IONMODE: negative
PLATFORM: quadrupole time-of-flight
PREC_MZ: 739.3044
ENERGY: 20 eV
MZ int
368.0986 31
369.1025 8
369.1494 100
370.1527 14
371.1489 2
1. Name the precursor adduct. [2M-H]-
2. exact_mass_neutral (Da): 370.1562
3. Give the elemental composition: C17H26N2O5S
